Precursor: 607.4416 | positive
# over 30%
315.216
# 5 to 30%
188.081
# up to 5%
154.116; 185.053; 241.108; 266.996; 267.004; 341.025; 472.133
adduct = [2M+Na]+
formula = C16H28N4O
fragments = 315.216 C16H28N4NaO+; 188.081 C10H10N3O+
smiles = Cc1c(CCNC(=O)N2CCC(C)CC(C)C2)cnn1C
instrument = Bruker timsTOF Pro 2
collision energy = 60 eV
ccs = 241.3
